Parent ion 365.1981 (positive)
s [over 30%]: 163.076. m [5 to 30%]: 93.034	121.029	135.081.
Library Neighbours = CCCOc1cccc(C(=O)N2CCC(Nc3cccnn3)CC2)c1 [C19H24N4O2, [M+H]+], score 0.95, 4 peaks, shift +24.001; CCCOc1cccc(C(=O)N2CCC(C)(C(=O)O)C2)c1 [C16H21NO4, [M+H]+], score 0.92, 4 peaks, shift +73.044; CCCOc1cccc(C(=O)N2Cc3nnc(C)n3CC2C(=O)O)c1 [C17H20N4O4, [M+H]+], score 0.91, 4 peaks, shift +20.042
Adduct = [M+H]+
Formula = C21H24N4O2
Precursor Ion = C21H25N4O2+
Groups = amide; benzene ring; pyridine; piperidine
Smiles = CCCOc1cccc(C(=O)N2CCC(c3nnc4ccccn34)CC2)c1
Name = 1-(3-propoxybenzoyl)-4-{[1,2,4]triazolo[4,3-a]pyridin-3-yl}piperidine
Instrument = Bruker timsTOF Pro 2
Collision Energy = 40 eV
Ccs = 193.9
